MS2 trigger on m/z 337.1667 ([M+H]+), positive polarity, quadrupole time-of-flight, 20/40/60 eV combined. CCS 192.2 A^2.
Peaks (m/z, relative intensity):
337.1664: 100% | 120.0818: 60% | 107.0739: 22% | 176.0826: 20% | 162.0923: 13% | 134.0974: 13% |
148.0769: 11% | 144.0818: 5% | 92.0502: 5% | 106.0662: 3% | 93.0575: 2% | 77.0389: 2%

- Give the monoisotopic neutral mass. 336.1586
- Elemental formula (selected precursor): C19H21N4O2+
- Assign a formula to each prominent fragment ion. 176.0826 C9H10N3O+, 162.0923 C10H12NO+, 148.0769 C9H10NO+, 134.0974 C9H12N+, 120.0818 C8H10N+
- Write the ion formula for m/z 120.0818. C8H10N+
- Loss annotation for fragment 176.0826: C10H11NO
- Identify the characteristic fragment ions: 77.0389 = phenyl
- Provide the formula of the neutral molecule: C19H20N4O2
- Anyone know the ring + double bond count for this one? 12
- Which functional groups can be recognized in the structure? ester, benzene ring, pyridine
- Tentative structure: Cc1ccc(C(=O)Oc2ccc(-c3ncn(C)n3)cc2)c(C(C)C)n1
